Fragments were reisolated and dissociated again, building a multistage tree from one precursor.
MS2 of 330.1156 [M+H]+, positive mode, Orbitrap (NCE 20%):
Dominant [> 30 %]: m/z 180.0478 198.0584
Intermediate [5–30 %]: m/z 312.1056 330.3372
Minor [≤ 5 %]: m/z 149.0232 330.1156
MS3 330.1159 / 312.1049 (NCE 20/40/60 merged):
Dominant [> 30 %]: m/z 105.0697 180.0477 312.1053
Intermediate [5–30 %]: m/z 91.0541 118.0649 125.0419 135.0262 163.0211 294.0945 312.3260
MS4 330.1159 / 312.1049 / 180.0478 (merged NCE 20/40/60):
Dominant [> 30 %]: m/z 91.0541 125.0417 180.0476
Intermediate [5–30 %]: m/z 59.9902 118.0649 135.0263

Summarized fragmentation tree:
C18H20NO3S+, minus H2O gives C18H18NO2S+, minus C9H8O gives C9H10NOS+
- What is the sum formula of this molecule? C18H19NO3S
- Translate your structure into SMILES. O=C(CCc1ccccc1)Nc1sc2c(c1C(=O)O)CCCC2
